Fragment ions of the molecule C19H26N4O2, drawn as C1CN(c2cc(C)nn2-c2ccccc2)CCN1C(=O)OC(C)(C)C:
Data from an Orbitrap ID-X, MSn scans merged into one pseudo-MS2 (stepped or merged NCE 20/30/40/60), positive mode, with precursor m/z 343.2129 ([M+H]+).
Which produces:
Ion m/z | Height | ion
56.0494 | 6 | C3H6N+
68.0493 | 9 | C4H6N+
70.0650 | 6 | C4H8N+
83.0602 | 3 | C4H7N2+
91.0540 | 4 | 
111.0915 | 5 | C6H11N2+
117.0572 | 6 | 
118.0650 | 5 | 
130.0650 | 13 | 
132.0807 | 5 | 
133.0759 | 4 | C8H9N2+
159.0915 | 6 | C10H11N2+
180.0994 | 6 | 
243.1604 | 100 | C14H19N4+
287.1503 | 92 | C15H19N4O2+
343.2111 | 11 | C19H27N4O2+
